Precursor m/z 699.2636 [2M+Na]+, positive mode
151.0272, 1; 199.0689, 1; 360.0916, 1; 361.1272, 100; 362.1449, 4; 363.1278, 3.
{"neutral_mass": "338.1379", "formula": "C18H18N4O3", "smiles": "O=C(NC1CCCN(c2ncc[nH]c2=O)C1)c1cc2ccccc2o1", "instrument": "Bruker timsTOF Pro 2", "collision_energy": "60 eV", "ccs": "265.1"}
